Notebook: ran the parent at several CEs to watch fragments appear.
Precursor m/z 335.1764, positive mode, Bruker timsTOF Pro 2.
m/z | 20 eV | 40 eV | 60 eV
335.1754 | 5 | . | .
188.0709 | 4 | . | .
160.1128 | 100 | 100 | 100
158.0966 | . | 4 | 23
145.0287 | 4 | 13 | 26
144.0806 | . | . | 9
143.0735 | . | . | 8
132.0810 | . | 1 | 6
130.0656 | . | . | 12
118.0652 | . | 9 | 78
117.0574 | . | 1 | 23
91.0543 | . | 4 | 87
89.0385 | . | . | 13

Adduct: [M+H]+
Formula: C21H22N2O2
Smiles: CN(Cc1ccccc1N1CCCC1)C(=O)c1cc2ccccc2o1
Name: N-methyl-N-{[2-(pyrrolidin-1-yl)phenyl]methyl}-1-benzofuran-2-carboxamide
